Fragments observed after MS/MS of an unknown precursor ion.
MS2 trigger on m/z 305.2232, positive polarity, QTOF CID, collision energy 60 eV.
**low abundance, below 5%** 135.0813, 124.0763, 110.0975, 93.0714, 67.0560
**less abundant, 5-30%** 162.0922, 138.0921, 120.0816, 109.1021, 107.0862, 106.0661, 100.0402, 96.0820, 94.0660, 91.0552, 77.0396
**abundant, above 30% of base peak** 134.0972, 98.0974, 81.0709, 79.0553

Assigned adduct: [M+H]+. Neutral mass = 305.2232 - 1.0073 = 304.2159 Da.
There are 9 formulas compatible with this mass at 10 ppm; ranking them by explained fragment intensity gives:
C18H28N2O2 +2.8 ppm, 99%
C11H28N8S +0.5 ppm, 67%
C11H25FN8O +7.8 ppm, 67%
C13H26F2N6 -9.1 ppm, 67%
C15H29FN2O3 -1.0 ppm, 53%
The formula C18H28N2O2 best accounts for the observed fragments, at +2.8 ppm and RDBE 6.
What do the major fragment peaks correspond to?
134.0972 C9H12N+, loss of C9H17NO2
120.0816 C8H10N+, loss of C10H19NO2
106.0661 C7H8N+, loss of C11H21NO2
98.0974 C6H12N+, loss of C12H17NO2
96.0820 C6H10N+, loss of C12H19NO2
91.0552 C7H7+, loss of C11H22N2O2
81.0709 C6H9+, loss of C12H20N2O2
79.0553 C6H7+, loss of C12H22N2O2
77.0396 C6H5+, loss of C12H24N2O2
For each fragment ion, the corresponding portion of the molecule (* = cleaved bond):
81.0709 *CC1CCC(*)C1
79.0553 *CC1CCC(*)C1
The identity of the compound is CC(C)(C)c1cnc(CCC(=O)NCC2CC3CCC2C3)o1, formula C18H28N2O2.
